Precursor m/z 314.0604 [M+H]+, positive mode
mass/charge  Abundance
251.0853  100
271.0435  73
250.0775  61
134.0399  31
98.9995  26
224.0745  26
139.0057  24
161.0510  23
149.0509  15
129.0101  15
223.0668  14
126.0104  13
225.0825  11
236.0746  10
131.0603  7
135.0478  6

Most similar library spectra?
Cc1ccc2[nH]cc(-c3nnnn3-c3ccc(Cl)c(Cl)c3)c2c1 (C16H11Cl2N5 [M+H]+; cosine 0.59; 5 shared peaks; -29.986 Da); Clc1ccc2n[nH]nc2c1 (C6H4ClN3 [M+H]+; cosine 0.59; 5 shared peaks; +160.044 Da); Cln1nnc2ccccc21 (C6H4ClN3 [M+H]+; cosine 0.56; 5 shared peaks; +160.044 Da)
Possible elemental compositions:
C15H9ClFN5 (+0.2 ppm), C11H14ClF2NO5 (+0.9 ppm), C13H13F2N3S2 (+3.9 ppm); 35 CHNOPSFCl formulas within 5 ppm
Formula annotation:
C15H9ClFN5
Annotated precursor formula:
C15H10ClFN5+
Exercise: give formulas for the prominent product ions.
135.0478 C8H6FN+, 134.0399 C8H5FN+
Please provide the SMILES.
Fc1ccc2[nH]cc(-c3nnnn3-c3ccc(Cl)cc3)c2c1
Name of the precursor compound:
3-[1-(4-chlorophenyl)-1H-tetraazol-5-yl]-5-fluoro-1H-indole
Instrument:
Orbitrap ID-X
CE:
NCE 60
